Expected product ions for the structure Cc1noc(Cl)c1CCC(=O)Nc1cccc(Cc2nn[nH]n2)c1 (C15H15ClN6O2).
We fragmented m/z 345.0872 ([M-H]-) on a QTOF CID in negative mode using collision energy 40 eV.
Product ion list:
82.0308[189] C4H4NO-
118.0661[359] C8H8N-
131.0638[137]
157.0399[184]
157.0753[323]
170.0595[174]
200.0560[172]
200.0647[157]
212.0824[796]
212.0883[296]
225.0660[283]
255.1004[1000]
Collision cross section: 175.9
